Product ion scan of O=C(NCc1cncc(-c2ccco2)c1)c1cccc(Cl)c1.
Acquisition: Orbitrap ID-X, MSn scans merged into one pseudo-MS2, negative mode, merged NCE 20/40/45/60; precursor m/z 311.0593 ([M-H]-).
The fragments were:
**Major** 311.0582
**Moderate** 41.0031, 116.0507, 126.0350, 144.0452, 171.0562, 199.0507
**Minor** 41.9982, 118.9662
